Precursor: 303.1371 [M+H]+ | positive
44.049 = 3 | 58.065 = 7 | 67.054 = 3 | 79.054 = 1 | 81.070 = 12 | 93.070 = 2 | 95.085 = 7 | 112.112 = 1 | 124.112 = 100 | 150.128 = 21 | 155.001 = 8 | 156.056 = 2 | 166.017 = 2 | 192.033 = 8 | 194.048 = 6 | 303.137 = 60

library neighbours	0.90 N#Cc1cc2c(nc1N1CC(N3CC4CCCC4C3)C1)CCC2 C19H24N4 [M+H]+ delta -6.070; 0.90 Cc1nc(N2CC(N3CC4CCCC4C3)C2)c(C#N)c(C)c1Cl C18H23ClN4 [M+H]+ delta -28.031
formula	C16H19ClN4
fragments	150.128 C10H16N+; 124.112 C8H14N+; 81.070 C6H9+
instrument	Orbitrap ID-X
collision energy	stepped or merged NCE 20/30/60
